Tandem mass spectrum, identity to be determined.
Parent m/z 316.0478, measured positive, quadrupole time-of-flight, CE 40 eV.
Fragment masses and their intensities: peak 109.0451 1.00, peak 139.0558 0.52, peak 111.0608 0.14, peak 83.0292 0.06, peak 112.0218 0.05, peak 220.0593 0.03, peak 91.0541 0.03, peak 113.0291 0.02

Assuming [M+H]+, subtracting the adduct gives 316.0478 - 1.0073 = 315.0405 Da for the neutral.
Within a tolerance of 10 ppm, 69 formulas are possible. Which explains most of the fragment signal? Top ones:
C9H11F2NO9 +1.1 ppm, 100%
C13H14FNO3S2 +1.9 ppm, 100%
C10H7F2N5O5 -3.2 ppm, 100%
C8H6F5N5O3 +4.6 ppm, 100%
C14H7F2N5S +4.8 ppm, 100%
Tie-break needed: C13H14FNO3S2 = C9H11F2NO9 on fragment coverage. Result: C13H14FNO3S2 (+1.9 ppm, RDBE 7).
My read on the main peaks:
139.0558 C8H8FO+, loss of C5H7NO2S2
112.0218 C5H6NS+, loss of C8H9FO3S
111.0608 C7H8F+, loss of C6H7NO3S2
109.0451 C7H6F+, loss of C6H9NO3S2; fluorobenzyl
83.0292 C5H4F+, loss of C8H11NO3S2
Proposed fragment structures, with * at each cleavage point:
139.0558 *Cc1cc(F)ccc1OC
112.0218 *Cc1csc(C)n1
111.0608 *Cc1cc(F)ccc1*
109.0451 *Cc1cc(F)ccc1*
Identity: 4-{[(5-fluoro-2-methoxyphenyl)methanesulfonyl]methyl}-2-methyl-1,3-thiazole, C13H14FNO3S2, structure n1c(CS(=O)(=O)Cc2cc(F)ccc2OC)csc1C.
